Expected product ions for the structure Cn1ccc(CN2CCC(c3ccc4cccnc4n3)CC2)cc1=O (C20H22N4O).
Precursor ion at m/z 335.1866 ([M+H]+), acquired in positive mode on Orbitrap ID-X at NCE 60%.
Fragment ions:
# Big peaks (30-100%)
131.0600 [C8H7N2+] 132.0679 [C8H8N2+] 158.0711 197.1071 [C13H13N2+]
# Mid-size peaks (5-30%)
168.0679 [C11H8N2+] 169.0758 [C11H9N2+] 171.0915 [C11H11N2+] 172.0868 182.0836 [C12H10N2+] 195.0914 [C13H11N2+] 211.1103 [C13H13N3+] 226.1340 [C14H16N3+]
